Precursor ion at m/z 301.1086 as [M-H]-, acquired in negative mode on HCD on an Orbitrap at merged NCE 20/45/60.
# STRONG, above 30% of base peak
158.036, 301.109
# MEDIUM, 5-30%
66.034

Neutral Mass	302.1168
Formula	C18H14N4O
Fragments	158.036 C8H4N3O-; 66.034 C4H4N-
Smiles	O=C(Nc1nc2ccccc2[nH]1)c1cccc(-n2cccc2)c1
Name	MKI-1
